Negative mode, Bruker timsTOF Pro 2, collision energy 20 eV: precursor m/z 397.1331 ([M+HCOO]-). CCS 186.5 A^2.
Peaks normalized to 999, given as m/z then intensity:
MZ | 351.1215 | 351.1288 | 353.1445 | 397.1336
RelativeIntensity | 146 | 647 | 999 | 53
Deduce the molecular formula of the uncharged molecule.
C16H18F2N4O3
Fragment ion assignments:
353.1445 C16H19F2N4O3-; 351.1288 C16H17F2N4O3-
What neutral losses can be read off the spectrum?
CH2O2 (formic acid from the adduct) to 351.1288
Annotated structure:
C1COCCC12CN(C(=O)c1ccc3nnc(C(F)F)n3c1)CCO2
